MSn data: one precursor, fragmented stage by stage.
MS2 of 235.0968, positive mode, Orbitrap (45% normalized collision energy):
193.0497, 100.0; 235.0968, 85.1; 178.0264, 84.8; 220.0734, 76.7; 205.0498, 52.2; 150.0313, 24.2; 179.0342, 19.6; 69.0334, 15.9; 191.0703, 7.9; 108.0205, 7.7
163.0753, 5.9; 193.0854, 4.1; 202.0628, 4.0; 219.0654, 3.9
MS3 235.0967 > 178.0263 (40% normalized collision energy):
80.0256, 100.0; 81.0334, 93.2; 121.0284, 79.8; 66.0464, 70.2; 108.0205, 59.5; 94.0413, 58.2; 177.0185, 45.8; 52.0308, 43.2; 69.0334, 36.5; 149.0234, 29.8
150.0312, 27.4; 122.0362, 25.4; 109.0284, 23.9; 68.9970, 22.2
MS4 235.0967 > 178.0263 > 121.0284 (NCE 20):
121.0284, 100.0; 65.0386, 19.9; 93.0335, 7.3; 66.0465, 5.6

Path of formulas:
C13H15O4+ -(C4H9)-> C9H6O4+ -(C2HO2)-> C7H5O2+
1. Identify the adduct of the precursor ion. [M+H]+
2. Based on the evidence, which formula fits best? C13H14O4
3. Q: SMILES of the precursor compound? COc1cc2c(c3c1C(=O)CC(C)O3)CCO2
4. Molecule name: Antibiotic LL-D253gamma
